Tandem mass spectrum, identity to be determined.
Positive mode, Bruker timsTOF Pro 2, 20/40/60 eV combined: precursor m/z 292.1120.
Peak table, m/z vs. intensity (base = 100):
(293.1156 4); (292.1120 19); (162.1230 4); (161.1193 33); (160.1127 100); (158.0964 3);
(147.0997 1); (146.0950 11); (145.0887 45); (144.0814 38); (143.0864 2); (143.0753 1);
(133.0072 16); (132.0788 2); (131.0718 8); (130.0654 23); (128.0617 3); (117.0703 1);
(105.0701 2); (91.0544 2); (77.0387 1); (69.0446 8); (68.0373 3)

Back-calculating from [M+H]+, 292.1120 - 1.0073 yields a neutral mass of 291.1047 Da.
How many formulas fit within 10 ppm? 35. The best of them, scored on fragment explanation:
C14H14F5N +0.3 ppm, 87%
C14H17N3O2S +2.0 ppm, 90%
C15H18NO3P +7.9 ppm, 87%
Peak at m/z 69.0446: consistent with C3H5N2+ from C14H17N3O2S, impossible for C14H14F5N.
Formula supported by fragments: C14H17N3O2S, +2.0 ppm, RDBE 8.
Fragments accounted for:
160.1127 C11H14N+, loss of C3H4N2O2S
145.0887 C10H11N+, loss of C4H7N2O2S
144.0814 C10H10N+, loss of C4H8N2O2S
133.0072 C3H5N2O2S+, loss of C11H13N
130.0654 C9H8N+, loss of C5H10N2O2S
Cleavage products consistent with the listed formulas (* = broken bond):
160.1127 *N1CCCc2c(C)cc(C)cc21
133.0072 *S(=O)(=O)c1cn[nH]c1
Record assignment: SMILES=Cc1cc(C)c2c(c1)N(S(=O)(=O)c1cn[nH]c1)CCC2; formula=C14H17N3O2S
